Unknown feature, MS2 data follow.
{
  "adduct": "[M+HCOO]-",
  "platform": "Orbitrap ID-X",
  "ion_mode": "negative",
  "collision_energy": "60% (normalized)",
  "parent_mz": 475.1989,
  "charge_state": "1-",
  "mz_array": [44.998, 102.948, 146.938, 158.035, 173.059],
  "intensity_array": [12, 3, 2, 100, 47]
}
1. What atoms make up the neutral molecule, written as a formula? C25H26N4O3
2. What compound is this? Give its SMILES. CC(=O)Nc1ccc(-c2noc(C3CCN(C(=O)C4(c5ccccc5)CC4)CC3)n2)cc1
3. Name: N-(4-{5-[1-(1-PHENYLCYCLOPROPANECARBONYL)PIPERIDIN-4-YL]-1,2,4-OXADIAZOL-3-YL}PHENYL)ACETAMIDE
